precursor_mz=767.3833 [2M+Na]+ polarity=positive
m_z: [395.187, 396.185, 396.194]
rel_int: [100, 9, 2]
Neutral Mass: 372.1962
Formula: C20H25FN4O2
Instrument: Bruker timsTOF Pro 2
Collision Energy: 40 eV
Ccs: 266.3
